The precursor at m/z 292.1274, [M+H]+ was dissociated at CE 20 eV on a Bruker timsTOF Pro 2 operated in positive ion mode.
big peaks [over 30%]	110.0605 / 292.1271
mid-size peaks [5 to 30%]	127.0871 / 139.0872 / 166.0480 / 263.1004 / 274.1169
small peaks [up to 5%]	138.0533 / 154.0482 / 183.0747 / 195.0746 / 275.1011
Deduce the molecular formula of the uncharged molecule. C12H16F3N3O2
Molecular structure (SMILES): Cc1nc(CNC(=O)C2CNCC2C(F)(F)F)oc1C
